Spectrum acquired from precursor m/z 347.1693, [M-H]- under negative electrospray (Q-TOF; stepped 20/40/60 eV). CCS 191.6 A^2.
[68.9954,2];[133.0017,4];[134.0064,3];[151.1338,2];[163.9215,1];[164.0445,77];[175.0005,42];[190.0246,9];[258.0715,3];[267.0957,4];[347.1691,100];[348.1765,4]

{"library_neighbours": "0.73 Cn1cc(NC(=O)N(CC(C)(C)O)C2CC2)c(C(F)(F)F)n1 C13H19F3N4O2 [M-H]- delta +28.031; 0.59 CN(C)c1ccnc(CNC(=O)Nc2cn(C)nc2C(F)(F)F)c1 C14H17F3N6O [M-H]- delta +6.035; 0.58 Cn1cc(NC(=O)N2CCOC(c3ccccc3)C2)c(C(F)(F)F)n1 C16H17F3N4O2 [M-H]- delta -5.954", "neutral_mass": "348.1773", "formula": "C15H23F3N4O2", "fragments": "190.0246 C6H3F3N3O-; 164.0445 C5H5F3N3-; 133.0017 C4F3N2-", "smiles": "CC(C)CC1(CO)CCCN1C(=O)Nc1cn(C)nc1C(F)(F)F"}
